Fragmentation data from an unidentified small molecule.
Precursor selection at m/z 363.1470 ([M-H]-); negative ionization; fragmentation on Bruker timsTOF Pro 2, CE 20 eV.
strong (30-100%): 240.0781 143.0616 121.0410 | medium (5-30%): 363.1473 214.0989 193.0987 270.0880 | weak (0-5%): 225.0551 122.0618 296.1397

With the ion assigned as [M-H]-, the free molecule has mass 363.1470 + 1.0073 = 364.1543.
Got 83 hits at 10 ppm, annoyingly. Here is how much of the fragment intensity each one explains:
C13H20N10OS +0.1 ppm, 100%
C17H21FN4O4 -1.1 ppm, 100%
C20H20N4O3 +2.0 ppm, 100%
C18H25N2O4P -2.5 ppm, 100%
C10H18F2N10O3 +3.1 ppm, 100%
Tie-break: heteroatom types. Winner C20H20N4O3 (+2.0 ppm, RDBE 13); runner-up C13H20N10OS needs more element kinds.
Main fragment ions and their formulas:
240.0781 C13H10N3O2-, loss of C7H9NO
214.0989 C12H12N3O-, loss of C8H7NO2
193.0987 C10H13N2O2-, loss of C10H6N2O
143.0616 C9H7N2-, loss of C11H12N2O3
121.0410 C6H5N2O-, loss of C14H14N2O2
Fragmentation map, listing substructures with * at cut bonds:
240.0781 *C(=O)CN(C)C(=O)c1cnn(-c2ccccc2)c1
214.0989 *CN(C)C(=O)c1cnn(-c2ccccc2)c1
193.0987 *N(C)CC(=O)Nc1cccc(OC)c1
143.0616 *c1cnn(-c2ccccc2)c1
Answer: C20H20N4O3, N(C)(CC(=O)Nc1cccc(OC)c1)C(=O)c1cnn(-c2ccccc2)c1
